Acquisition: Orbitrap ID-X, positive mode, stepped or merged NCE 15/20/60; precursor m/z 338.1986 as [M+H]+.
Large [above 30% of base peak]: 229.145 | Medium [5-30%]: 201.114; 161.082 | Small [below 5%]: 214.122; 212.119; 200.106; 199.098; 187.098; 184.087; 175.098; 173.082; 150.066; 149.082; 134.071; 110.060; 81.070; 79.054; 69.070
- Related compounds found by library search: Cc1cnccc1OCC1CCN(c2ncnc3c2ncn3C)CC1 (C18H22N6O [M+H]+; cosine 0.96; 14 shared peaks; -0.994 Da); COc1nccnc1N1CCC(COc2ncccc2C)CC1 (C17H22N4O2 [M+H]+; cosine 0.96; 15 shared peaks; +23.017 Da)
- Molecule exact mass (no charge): 337.1903
- Formula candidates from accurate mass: C17H28N3O2P (-1.8 ppm), C15H31NO5S (-2.9 ppm), C19H23N5O (+3.2 ppm); 11 CHNOPSFCl formulas within 5 ppm
- MolecularFormula: C19H23N5O
- Canonical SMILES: Cc1cc2c(N3CCC(COc4ccncc4C)CC3)nccn2n1
- Name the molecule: 3-methyl-4-[(1-{2-methylpyrazolo[1,5-a]pyrazin-4-yl}piperidin-4-yl)methoxy]pyridine
